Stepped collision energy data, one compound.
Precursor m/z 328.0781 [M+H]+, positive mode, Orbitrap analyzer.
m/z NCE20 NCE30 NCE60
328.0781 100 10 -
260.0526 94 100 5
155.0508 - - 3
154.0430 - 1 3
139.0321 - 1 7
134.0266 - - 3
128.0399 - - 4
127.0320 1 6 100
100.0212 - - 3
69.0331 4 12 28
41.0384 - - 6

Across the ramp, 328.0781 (C13H18N3O3S2+) is the base peak at the low end and 127.0320 (C5H7N2S+) at the high end.
Interpreted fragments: 260.0526 C9H14N3O2S2+; 127.0320 C5H7N2S+; 69.0331 C4H5O+
Which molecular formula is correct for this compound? C13H17N3O3S2
Which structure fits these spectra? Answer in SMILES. S(=O)(=O)(C1CC1)N1CCc2nc(NC(=O)C3CC3)sc2C1
